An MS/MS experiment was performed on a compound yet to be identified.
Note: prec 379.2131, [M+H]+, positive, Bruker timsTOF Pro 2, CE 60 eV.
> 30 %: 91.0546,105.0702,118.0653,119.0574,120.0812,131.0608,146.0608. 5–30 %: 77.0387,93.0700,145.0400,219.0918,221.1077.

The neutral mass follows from [M+H]+ as 379.2131 - 1.0073 = 378.2058 Da.
Formula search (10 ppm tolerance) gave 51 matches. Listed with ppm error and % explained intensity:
C22H26N4O2 +0.7 ppm, 90%
C19H27FN4O3 -2.4 ppm, 80%
C17H27ClN8 +2.9 ppm, 80%
Record: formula C22H26N4O2; mass accuracy +0.7 ppm; RDBE 12; chosen by fragment support.
Taking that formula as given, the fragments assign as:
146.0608 C9H8NO+, loss of C13H19N3O
131.0608 C8H7N2+, loss of C14H20N2O2
120.0812 C8H10N+, loss of C14H17N3O2
118.0653 C8H8N+, loss of C14H19N3O2
105.0702 C8H9+, loss of C14H18N4O2
93.0700 C7H9+, loss of C15H18N4O2
91.0546 C7H7+, loss of C15H20N4O2; benzyl/tropylium
Q: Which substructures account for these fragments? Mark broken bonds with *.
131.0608 *Cn1cnc2ccccc21
120.0812 *Cc1ccccc1CN*
118.0653 *Cc1ccccc1CN*
105.0702 *Cc1ccccc1C*
Output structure C1CN(Cc2ccccc2CNC(=O)CCn2cnc3ccccc32)CCO1, formula C22H26N4O2.
